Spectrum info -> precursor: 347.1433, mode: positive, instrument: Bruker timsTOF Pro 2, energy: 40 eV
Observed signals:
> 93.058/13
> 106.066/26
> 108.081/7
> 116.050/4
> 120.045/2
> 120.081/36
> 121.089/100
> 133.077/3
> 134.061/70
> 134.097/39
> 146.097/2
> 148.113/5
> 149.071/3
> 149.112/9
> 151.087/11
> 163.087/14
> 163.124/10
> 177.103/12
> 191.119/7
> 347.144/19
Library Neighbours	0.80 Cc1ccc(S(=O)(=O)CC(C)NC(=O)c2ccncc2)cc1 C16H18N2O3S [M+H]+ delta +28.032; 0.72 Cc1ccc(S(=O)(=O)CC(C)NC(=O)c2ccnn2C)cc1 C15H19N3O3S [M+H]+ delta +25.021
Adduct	[M+H]+
Candidate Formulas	C13H25F2O6P (+1.0 ppm), C18H22N2O3S (+2.6 ppm), C21H18F4 (+4.5 ppm), C13H29Cl2N2O2P (+4.8 ppm); 79 CHNOPSFCl formulas within 10 ppm
Formula	C18H22N2O3S
Fragments	163.087 C9H11N2O+, 134.061 C8H8NO+, 106.066 C7H8N+
Groups	amide, sulfone, benzene ring, pyridine
Name	3-ethyl-N-[1-(4-methylbenzenesulfonyl)propan-2-yl]pyridine-4-carboxamide
Smiles	CCc1cnccc1C(=O)NC(C)CS(=O)(=O)c1ccc(C)cc1
